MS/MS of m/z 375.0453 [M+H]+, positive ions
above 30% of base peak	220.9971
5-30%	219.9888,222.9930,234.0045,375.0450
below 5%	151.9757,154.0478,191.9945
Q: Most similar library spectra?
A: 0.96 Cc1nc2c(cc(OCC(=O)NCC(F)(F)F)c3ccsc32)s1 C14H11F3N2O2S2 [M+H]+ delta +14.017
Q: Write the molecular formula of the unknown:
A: C15H13F3N2O2S2
Q: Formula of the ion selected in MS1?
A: C15H14F3N2O2S2+
Q: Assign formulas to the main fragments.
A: 234.0045 C11H8NOS2+, 219.9888 C10H6NOS2+
Q: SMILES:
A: Cc1nc2c(cc(OCC(=O)N(C)CC(F)(F)F)c3ccsc32)s1
Q: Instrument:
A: Bruker timsTOF Pro 2
Q: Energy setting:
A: 40 eV
Q: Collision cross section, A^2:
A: 179.5
